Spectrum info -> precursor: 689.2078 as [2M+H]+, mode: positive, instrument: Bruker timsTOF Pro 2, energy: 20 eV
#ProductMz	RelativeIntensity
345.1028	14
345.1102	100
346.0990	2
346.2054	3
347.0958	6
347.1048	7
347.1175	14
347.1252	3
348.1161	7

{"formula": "C18H17FN2O2S"}
